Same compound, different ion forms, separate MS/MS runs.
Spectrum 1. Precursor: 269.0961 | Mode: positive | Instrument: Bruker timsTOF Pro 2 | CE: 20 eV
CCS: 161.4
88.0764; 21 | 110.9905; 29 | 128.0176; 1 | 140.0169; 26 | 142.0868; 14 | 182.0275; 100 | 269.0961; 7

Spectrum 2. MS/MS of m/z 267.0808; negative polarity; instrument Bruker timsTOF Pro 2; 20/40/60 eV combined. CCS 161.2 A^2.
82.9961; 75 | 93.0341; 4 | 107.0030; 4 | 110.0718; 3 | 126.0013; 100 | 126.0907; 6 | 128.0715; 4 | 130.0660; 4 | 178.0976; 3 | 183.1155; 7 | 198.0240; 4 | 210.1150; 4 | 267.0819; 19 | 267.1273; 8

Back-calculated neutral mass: 268.0888 from 269.0961 as [M+H]+; 268.0881 from 267.0808 as [M-H]-.
FORMULA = C12H16N2O3S
FRAGMENTS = from the [M+H]+ precursor, 182.0275 C8H8NO2S+; 142.0868 C7H12NO2+; 140.0169 C6H6NOS+; 110.9905 C5H3OS+; 88.0764 C4H10NO+
SMILES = O=C(NCCC(=O)N1CCOCC1)c1cccs1
